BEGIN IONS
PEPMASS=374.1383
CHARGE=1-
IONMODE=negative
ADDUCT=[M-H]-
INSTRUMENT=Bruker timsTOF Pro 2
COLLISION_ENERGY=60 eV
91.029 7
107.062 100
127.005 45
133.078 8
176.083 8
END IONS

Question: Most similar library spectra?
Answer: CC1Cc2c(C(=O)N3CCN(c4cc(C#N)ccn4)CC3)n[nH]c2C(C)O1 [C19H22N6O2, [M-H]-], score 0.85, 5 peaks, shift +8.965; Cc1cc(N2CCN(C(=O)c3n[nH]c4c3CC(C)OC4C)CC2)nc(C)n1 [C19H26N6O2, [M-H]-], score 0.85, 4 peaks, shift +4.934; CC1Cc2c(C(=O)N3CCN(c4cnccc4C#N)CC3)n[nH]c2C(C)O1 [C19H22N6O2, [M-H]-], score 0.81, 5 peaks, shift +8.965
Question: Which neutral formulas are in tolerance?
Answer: C15H26Cl2F3N3 (0.0 ppm), C18H22ClN5O2 (-1.7 ppm), C15H31ClFNO2S2 (-3.5 ppm), C20H22FNO5 (-7.0 ppm), C10H25N5O8S (+8.5 ppm); 90 CHNOPSFCl formulas within 10 ppm
Question: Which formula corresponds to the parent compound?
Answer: C18H22ClN5O2
Question: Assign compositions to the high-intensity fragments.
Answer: 176.083 C9H10N3O-; 133.078 C8H9N2-; 127.005 C5H4ClN2-; 107.062 C6H7N2-; 91.029 C5H3N2-
Question: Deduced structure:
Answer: CC1Cc2c(C(=O)N3CCN(c4ccc(Cl)cn4)CC3)n[nH]c2C(C)O1
